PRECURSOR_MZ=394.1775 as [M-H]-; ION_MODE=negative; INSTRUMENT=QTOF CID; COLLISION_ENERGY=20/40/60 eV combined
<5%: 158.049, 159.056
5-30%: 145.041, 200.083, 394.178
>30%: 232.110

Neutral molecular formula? C22H25N3O4
Assign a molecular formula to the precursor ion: C22H24N3O4-
Product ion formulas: 232.110 C12H14N3O2-, 200.083 C11H10N3O-, 158.049 C9H6N2O-, 145.041 C8H5N2O-
What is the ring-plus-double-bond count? 12
Predicted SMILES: COCCN(Cc1nc2ccccc2c(=O)[nH]1)C(=O)Cc1cc(C)ccc1OC
